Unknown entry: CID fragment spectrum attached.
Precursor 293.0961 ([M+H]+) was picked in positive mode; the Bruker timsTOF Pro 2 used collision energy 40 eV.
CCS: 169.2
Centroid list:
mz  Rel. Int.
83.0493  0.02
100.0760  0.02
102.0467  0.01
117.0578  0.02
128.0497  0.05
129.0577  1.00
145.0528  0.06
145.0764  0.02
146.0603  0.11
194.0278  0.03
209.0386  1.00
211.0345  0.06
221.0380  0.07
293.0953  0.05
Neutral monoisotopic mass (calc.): 292.0882. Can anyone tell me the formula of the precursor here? C14H17N2O3S+. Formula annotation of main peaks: 221.0380 C10H9N2O2S+; 209.0386 C9H9N2O2S+; 194.0278 C9H8NO2S+; 129.0577 C9H7N+; 128.0497 C9H6N+. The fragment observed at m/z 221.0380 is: C10H9N2O2S+. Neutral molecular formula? C14H16N2O3S. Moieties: sulfonamide; benzene ring; pyridine. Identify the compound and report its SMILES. O=S(=O)(NC1CCOCC1)c1cccc2ncccc12.
